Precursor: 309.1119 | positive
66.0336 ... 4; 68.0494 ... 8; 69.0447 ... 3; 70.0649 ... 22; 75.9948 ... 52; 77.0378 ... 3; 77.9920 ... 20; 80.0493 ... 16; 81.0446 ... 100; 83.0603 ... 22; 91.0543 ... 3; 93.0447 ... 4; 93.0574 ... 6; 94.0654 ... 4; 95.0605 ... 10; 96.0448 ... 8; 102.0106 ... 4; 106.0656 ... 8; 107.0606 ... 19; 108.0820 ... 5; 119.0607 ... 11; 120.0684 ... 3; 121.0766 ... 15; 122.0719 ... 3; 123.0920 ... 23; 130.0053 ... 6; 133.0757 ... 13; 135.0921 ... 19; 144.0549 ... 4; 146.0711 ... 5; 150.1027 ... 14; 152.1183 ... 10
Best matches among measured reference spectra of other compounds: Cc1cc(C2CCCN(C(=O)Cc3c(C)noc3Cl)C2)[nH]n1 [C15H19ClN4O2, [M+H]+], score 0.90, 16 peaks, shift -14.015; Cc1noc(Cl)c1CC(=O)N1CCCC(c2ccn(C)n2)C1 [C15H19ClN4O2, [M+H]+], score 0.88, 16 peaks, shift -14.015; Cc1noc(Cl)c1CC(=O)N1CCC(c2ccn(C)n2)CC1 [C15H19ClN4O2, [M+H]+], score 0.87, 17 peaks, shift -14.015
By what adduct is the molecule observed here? [M+H]+
Based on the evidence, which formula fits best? C14H17ClN4O2
Parent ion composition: C14H18ClN4O2+
Canonical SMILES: Cc1noc(Cl)c1CC(=O)N1CCCC(c2ccn[nH]2)C1
Instrument: Bruker timsTOF Pro 2
Which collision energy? 60 eV
Collision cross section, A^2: 164.2
